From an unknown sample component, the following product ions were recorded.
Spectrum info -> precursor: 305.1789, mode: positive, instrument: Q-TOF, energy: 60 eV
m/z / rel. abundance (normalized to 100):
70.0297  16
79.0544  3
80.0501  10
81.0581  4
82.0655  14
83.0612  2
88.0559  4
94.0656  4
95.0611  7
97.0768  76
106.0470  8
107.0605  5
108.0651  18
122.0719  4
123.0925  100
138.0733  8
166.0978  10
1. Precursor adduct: [M+H]+
2. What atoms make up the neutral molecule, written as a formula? C13H22F2N4O2
3. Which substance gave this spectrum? 3-(2,2-difluoroethyl)-1-[1-(1,3-dimethyl-1H-pyrazol-4-yl)ethyl]-3-(2-methoxyethyl)urea
4. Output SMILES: COCCN(CC(F)F)C(=O)NC(C)c1cn(C)nc1C
